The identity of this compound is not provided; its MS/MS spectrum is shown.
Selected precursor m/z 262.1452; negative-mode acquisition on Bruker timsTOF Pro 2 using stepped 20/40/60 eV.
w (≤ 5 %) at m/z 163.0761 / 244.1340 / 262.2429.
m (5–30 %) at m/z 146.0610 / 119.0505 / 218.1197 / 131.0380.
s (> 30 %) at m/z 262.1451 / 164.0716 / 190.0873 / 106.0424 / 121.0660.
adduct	[M-H]-
neutral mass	263.1521
precursor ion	C15H20NO3-
fragments	190.0873 C11H12NO2-; 164.0716 C9H10NO2-; 106.0424 C7H6O-
formula	C15H21NO3
rdbe	6
groups	amide; phenol; alcohol; benzene ring
smiles	CCc1ccc(C(=O)NC2CC(O)C2(C)C)c(O)c1
